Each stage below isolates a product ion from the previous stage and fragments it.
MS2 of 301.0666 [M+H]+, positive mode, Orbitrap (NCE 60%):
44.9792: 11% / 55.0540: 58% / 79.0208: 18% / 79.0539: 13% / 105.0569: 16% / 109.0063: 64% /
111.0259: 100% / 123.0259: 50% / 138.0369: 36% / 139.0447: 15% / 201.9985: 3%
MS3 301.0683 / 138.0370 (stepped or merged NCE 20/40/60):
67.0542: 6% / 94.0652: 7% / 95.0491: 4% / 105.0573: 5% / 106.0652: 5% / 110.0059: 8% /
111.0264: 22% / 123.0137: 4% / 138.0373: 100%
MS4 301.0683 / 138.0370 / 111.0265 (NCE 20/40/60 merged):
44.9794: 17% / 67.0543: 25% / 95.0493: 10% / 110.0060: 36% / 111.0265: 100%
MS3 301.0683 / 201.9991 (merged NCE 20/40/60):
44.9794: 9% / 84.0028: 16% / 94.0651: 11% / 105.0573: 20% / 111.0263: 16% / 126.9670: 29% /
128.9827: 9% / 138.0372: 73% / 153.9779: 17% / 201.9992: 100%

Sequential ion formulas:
C12H17N2O3S2+, minus C5H9NO3S gives C7H8NS+, minus CHN gives C6H7S+
C12H17N2O3S2+, minus C5H9NO gives C7H8NO2S2+
FORMULA: C12H16N2O3S2
SMILES: O=C(CC1CC1)NS(=O)(=O)N1CCc2sccc2C1
